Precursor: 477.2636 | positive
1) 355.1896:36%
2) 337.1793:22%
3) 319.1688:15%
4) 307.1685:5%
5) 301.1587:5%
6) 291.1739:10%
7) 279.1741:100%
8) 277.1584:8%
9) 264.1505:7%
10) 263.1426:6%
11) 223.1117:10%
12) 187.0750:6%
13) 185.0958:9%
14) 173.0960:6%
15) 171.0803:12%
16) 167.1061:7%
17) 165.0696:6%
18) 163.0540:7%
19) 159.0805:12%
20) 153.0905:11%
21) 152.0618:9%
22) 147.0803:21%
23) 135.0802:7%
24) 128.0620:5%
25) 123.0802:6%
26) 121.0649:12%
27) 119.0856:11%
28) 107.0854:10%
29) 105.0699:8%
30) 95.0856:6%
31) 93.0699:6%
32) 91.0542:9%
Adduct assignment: [M+H]+. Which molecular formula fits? C27H37FO6. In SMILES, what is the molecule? C12(F)C(O)CC3(C)C(CC(C)C3(OC(=O)CCCC)C(=O)CO)C1CCC1=CC(=O)C=CC12C. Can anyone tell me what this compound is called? Betamethasone valerate. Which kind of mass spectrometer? Orbitrap ID-X, MSn scans merged into one pseudo-MS2. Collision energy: merged NCE 15/20/40/60.
